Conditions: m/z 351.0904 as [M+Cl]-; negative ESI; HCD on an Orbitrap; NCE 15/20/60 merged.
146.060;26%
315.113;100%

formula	C20H16N2O2
fragments	315.113 C20H15N2O2-
smiles	Cc1ccc2onc(CC(=O)Nc3ccc4ccccc4c3)c2c1
